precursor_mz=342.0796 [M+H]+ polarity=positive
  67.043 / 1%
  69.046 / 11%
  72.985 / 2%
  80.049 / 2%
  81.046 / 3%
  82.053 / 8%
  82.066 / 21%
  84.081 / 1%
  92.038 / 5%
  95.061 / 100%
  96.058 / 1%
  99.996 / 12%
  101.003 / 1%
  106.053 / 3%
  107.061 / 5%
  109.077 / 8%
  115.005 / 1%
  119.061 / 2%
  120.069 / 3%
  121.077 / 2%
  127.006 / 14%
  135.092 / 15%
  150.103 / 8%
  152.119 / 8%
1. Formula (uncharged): C13H16ClN5O2S
2. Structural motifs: sulfonamide; pyridine; piperidine; imidazole; aryl chloride
3. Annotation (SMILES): Nc1ncc(Cl)cc1S(=O)(=O)N1CCC(c2ncc[nH]2)CC1
4. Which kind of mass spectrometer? Bruker timsTOF Pro 2
5. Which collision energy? 60 eV
6. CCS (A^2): 175.7
